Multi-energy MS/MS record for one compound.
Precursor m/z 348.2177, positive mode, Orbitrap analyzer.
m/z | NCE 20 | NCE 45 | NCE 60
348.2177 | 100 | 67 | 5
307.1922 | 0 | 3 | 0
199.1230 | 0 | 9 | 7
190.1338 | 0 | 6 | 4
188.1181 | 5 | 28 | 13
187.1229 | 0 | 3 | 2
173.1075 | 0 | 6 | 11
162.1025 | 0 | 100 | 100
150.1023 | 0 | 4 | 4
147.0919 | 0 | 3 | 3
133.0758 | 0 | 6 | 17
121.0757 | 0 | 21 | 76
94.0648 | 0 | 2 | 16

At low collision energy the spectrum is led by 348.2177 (C21H26N5+); at high energy, 162.1025 (C9H12N3+) takes over.
Q: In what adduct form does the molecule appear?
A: [M+H]+
Q: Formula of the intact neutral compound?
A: C21H25N5
Q: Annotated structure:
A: Cc1nc2c(c(N3CC(n4c(C(C)C)nc5ccccc54)C3)n1)CCC2
